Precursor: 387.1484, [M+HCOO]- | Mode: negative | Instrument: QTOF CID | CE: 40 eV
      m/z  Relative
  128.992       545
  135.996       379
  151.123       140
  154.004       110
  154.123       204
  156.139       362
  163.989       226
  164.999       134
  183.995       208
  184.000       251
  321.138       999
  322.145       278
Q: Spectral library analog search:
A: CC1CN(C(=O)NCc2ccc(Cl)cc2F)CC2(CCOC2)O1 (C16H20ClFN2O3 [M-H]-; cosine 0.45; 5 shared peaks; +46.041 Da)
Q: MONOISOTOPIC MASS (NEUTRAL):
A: 342.1510
Q: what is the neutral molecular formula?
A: C17H24ClFN2O2
Q: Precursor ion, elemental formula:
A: C18H25ClFN2O4-
Q: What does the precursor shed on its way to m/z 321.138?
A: CH3FO2
Q: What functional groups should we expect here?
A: alcohol; urea; benzene ring; piperidine; aryl fluoride; aryl chloride
Q: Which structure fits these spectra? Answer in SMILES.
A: CC(C)C1(CO)CCCN(C(=O)NCc2ccc(Cl)cc2F)C1
